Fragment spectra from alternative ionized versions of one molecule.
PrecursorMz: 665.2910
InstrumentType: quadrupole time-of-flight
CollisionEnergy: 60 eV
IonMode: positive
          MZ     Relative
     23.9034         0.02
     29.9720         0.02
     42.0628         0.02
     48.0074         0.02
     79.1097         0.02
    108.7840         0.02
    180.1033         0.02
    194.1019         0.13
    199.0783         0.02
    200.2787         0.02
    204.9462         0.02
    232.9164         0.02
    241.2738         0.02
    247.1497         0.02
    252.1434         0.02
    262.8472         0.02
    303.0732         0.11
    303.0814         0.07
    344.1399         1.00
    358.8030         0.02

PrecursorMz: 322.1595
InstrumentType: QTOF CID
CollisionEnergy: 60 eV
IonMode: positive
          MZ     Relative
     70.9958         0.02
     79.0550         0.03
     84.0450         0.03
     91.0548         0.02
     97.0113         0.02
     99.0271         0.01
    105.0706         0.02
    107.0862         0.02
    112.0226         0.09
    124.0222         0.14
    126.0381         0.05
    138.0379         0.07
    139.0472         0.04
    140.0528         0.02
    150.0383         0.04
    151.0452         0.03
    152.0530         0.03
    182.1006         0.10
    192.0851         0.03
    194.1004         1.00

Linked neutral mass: 321.1509 from 665.2910 as [2M+Na]+, 321.1522 from 322.1595 as [M+H]+
FORMULA	C16H23N3O2S
FRAGMENTS	from the [M+H]+ precursor, 194.1004 C11H16NS+, 182.1006 C10H16NS+, 138.0379 C7H8NS+, 124.0222 C6H6NS+, 112.0226 C5H6NS+
SMILES	O=C1CCC(C(=O)NCCc2nc(C3CCCCC3)cs2)N1
